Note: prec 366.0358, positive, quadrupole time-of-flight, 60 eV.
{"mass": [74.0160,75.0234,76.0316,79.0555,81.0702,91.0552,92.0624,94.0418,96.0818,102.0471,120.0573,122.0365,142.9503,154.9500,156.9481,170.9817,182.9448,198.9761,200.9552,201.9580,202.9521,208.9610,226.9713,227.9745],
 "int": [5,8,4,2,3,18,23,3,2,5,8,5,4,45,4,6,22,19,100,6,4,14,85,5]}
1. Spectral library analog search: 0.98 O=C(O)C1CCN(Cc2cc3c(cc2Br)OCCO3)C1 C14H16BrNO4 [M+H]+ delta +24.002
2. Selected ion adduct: [M+H]+
3. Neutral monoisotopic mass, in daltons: 365.0263
4. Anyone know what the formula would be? C16H16BrNO4
5. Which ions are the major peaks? 226.9713 C9H8BrO2+; 200.9552 C7H6BrO2+; 182.9448 C7H4BrO+; 154.9500 C6H4Br+; 92.0624 C7H8+
6. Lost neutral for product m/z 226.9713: C7H9NO2
7. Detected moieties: imide; benzene ring; aryl bromide
8. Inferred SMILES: O=C1CC2(CCC2)C(=O)N1Cc1cc2c(cc1Br)OCCO2
